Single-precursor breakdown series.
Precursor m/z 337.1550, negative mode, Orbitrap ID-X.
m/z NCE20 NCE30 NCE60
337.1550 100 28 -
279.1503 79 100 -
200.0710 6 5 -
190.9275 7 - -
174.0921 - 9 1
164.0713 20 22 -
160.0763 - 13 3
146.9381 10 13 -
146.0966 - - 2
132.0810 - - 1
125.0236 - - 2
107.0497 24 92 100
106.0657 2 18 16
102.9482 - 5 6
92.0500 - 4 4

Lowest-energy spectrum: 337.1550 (C20H21N2O3-) on top. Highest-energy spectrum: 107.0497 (C7H7O-) on top.
What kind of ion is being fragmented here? [M-H]-. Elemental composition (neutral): C20H22N2O3. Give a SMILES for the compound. Cc1ccccc1OCC(=O)NCC1CC(=O)N(c2ccccc2)C1.
